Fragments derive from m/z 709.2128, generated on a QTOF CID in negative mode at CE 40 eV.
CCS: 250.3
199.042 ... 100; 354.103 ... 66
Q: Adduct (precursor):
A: [2M-H]-
Q: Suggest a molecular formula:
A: C17H17N5O2S
Q: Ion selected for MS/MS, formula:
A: C34H33N10O4S2-
Q: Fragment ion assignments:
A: 354.103 C17H16N5O2S-
